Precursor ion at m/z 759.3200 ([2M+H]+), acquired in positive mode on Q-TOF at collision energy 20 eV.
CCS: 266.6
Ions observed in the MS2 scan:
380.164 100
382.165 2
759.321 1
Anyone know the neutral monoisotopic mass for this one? 379.1566. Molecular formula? C18H25N3O4S. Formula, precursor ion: C36H51N6O8S2+.
